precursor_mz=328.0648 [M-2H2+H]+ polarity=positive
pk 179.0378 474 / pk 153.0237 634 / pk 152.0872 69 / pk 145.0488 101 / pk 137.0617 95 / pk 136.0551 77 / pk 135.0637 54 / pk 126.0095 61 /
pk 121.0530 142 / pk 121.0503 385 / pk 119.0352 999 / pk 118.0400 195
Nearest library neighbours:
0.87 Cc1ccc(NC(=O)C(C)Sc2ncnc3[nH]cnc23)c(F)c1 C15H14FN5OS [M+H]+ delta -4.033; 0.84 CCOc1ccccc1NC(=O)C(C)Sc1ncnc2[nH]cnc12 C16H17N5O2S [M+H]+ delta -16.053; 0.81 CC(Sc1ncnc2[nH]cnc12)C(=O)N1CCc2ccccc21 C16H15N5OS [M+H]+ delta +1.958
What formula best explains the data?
C15H14FN5OS
What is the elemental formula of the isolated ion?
C15H11FN5OS+
Q: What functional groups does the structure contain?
amide; thioether; benzene ring; imidazole; pyrimidine; aryl fluoride
Which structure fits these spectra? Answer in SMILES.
Cc1ccc(F)cc1NC(=O)C(C)Sc1ncnc2[nH]cnc12
Which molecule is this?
N-(5-fluoro-2-methylphenyl)-2-(9H-purin-6-ylsulfanyl)propanamide
MS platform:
Bruker timsTOF Pro 2
Collision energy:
60 eV
